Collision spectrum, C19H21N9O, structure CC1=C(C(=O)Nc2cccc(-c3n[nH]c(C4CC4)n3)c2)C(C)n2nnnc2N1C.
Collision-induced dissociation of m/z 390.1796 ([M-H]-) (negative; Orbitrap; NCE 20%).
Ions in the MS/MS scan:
strong (>30%): 164.0934 390.1795
medium (5-30%): 134.0604 189.0275 190.0728 225.0770
